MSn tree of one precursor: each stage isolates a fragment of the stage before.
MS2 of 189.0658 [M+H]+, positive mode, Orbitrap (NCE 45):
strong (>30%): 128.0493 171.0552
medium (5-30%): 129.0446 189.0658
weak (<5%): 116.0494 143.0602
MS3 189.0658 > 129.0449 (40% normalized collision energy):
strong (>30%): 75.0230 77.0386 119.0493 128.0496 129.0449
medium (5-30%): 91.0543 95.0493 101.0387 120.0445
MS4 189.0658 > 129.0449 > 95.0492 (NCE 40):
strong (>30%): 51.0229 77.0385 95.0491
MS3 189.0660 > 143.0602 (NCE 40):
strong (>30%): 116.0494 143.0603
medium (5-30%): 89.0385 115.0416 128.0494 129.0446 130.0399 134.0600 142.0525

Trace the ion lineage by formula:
C10H9N2O2+ -(C2H4O2)-> C8H5N2+
C10H9N2O2+ -(CH2O2)-> C9H7N2+
1. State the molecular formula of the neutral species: C10H8N2O2
2. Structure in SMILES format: Nc1c(C(=O)O)cnc2ccccc12
